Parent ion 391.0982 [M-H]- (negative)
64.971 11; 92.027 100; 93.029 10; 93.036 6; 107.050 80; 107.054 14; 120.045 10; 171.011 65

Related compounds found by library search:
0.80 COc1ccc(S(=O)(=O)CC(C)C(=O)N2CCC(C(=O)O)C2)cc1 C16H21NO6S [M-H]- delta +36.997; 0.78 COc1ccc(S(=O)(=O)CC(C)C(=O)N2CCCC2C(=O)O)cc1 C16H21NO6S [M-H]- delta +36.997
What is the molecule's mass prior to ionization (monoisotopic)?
392.1042
Give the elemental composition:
C18H20N2O6S
Inferred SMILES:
COC(=O)c1ccccc1NC(=O)CN(C)S(=O)(=O)c1ccc(OC)cc1
MS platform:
Bruker timsTOF Pro 2
CE:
60 eV
Collision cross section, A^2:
180.8
